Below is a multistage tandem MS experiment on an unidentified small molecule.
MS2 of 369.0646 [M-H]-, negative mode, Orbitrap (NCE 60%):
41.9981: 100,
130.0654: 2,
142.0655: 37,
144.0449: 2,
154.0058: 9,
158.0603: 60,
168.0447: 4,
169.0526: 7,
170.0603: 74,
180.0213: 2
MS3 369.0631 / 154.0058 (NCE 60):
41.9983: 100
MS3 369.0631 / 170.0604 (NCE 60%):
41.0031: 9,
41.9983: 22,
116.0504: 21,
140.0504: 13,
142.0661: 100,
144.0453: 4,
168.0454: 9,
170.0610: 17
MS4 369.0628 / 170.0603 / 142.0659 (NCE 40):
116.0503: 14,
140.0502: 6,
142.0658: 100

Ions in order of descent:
C19H14ClN2O4-, minus C12H9NO3 gives C7H5ClNO-
C19H14ClN2O4-, minus C8H6ClNO3 gives C11H8NO-, minus CO gives C10H8N-
1. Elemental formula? C19H15ClN2O4
2. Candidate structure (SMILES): [nH]1c(=O)cc(CC(NC(=O)c2ccc(Cl)cc2)C(=O)O)c2ccccc12
3. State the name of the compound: rebamipide
